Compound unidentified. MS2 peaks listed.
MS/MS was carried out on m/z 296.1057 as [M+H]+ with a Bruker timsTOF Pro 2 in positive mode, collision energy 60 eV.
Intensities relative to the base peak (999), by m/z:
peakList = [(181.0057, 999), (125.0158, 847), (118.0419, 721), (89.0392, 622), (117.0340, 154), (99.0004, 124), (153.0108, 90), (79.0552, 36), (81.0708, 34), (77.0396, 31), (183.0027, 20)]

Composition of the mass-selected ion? C15H19ClNO3+
Molecular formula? C15H18ClNO3
Which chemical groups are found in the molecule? amide; alcohol; benzene ring; pyrrolidine; aryl chloride
Can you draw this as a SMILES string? CC1(C)C(O)CCN1C(=O)c1cc(Cl)cc2c1OCC2
